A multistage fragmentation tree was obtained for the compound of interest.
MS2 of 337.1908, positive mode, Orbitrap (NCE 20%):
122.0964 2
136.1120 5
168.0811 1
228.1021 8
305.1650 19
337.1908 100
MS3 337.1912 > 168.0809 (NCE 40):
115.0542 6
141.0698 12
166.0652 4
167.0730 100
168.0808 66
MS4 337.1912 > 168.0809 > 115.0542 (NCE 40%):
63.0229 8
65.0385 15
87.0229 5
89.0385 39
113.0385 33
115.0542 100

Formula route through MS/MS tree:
C21H25N2O2+ -(C9H15NO2)-> C12H10N+ -(C3H3N)-> C9H7+
Adduct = [M+H]+
Formula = C21H24N2O2
Class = Plumeran-type alkaloids
Smiles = CCC12C=CCN3CCC4(C(=C(C(=O)OC)C1)Nc1ccccc14)C32
Name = Tabersonine
